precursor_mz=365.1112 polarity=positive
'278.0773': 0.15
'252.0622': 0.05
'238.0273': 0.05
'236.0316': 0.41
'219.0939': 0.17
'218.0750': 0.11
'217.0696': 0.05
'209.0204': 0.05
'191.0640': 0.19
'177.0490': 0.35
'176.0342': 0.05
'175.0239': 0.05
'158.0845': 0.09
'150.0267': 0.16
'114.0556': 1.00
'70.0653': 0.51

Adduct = [M+H]+
Candidate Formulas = C11H24O11S (0.0 ppm), C12H23ClF2N2O4S (+1.1 ppm), C16H20N4O2S2 (+3.2 ppm), C18H18F2N2O2S (-4.9 ppm), C11H18FN6O5P (-5.8 ppm); 132 CHNOPSFCl formulas within 10 ppm
Formula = C16H20N4O2S2
Rdbe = 9
Smiles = c12c(N)nc(SCCN3CCOC3=O)nc1sc1c2CCC(C)C1
Instrument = Bruker timsTOF Pro 2
Collision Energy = 60 eV
Ccs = 183.2
